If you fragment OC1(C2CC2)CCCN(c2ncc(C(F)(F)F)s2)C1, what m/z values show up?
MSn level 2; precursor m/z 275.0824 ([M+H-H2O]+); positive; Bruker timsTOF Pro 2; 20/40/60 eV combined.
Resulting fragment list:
# mass	Abundance %	Annotation
77.039	14	C6H5+
79.054	16	C6H7+
91.055	5	C7H7+
107.086	5	C8H11+
126.983	10
153.994	15	C4H3F3NS+
169.004	6	C4H4F3N2S+
178.989	5	C5H2F3N2S+
181.005	41	C5H4F3N2S+
195.020	5	C6H6F3N2S+
205.005	6	C7H4F3N2S+
206.018	5
217.017	5	C9H6F3NS+
218.018	5
219.020	8	C8H6F3N2S+
221.035	8	C8H8F3N2S+
233.035	10	C9H8F3N2S+
234.043	10	C9H9F3N2S+
247.052	5	C10H10F3N2S+
275.083	100	C12H14F3N2S+
Collision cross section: 157.5
